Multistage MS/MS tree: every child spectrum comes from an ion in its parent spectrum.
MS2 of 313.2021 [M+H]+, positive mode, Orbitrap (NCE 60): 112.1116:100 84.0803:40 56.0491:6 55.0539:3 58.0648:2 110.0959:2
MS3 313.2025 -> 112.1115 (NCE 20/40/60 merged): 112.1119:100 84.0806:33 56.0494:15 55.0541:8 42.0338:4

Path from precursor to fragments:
C18H25N4O+ -(C11H11N3O)-> C7H14N+
FORMULA	C18H24N4O
SMILES	CCN1CCCC1CNCc1cccc(Oc2ncccn2)c1
